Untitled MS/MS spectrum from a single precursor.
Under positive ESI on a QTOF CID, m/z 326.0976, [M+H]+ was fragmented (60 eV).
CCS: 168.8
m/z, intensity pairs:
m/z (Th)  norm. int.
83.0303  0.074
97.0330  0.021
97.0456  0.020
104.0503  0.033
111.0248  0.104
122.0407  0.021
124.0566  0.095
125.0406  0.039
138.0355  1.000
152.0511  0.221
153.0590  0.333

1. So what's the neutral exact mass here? 325.0896
2. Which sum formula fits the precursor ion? C14H17FN3O3S+
3. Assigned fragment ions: 152.0511 C8H7FNO+, 138.0355 C7H5FNO+, 125.0406 C7H6FO+, 124.0566 C7H7FN+, 111.0248 C6H4FO+, 83.0303 C5H4F+
4. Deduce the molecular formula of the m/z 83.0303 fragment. C5H4F+
5. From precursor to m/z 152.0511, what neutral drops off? C6H10N2O2S
6. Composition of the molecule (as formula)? C14H16FN3O3S
7. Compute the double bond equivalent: 8
8. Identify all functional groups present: aniline nitrogen; sulfonamide; benzene ring; imidazole; aryl fluoride
9. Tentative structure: O=S(=O)(c1cn(C(C)C)cn1)N1CCOc2cc(F)ccc21
